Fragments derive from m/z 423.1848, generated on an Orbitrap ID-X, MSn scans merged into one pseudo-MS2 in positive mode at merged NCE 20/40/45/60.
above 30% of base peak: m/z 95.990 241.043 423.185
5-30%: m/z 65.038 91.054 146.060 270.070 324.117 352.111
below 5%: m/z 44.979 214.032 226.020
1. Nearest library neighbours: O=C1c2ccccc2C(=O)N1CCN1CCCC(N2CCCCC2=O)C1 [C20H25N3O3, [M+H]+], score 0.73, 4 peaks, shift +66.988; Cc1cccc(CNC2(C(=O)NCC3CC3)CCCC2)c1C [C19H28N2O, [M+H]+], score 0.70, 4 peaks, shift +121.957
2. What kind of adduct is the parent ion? [M+H]+
3. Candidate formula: C23H26N4O2S
4. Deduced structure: Cc1ccc(-n2c(N3CCC(C(=O)NCC4CC4)CC3)nc3ccsc3c2=O)cc1
5. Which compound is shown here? N-(CYCLOPROPYLMETHYL)-1-[3-(4-METHYLPHENYL)-4-OXO-3H,4H-THIENO[3,2-D]PYRIMIDIN-2-YL]PIPERIDINE-4-CARBOXAMIDE
